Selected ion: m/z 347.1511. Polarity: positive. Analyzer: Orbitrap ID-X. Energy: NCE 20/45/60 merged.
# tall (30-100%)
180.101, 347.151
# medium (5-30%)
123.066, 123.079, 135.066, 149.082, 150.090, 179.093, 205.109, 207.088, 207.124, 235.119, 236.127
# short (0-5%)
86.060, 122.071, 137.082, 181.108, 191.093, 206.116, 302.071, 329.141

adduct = [M+H]+
formula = C17H19FN4O3
smiles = CC(Oc1ccc(F)cc1)C(=O)Nc1cc(N2CCOCC2)ncn1
